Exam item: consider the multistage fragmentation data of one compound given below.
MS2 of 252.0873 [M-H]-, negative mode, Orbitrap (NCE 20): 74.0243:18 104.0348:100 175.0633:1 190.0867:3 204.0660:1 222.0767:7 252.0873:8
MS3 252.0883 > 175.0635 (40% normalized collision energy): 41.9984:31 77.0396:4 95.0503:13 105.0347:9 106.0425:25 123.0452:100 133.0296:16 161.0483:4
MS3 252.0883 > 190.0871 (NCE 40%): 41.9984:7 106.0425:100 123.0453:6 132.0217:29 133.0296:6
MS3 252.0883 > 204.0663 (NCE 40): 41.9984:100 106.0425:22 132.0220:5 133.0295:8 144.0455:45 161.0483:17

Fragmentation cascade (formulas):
C12H14NO5- -(C2H5O3)-> C10H9NO2-
C12H14NO5- -(CH2O3)-> C11H12NO2-
C12H14NO5- -(CH4O2)-> C11H10NO3-
{"formula": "C12H15NO5", "smiles": "COc1ccc(CC(=O)NC(CO)C(=O)O)cc1"}
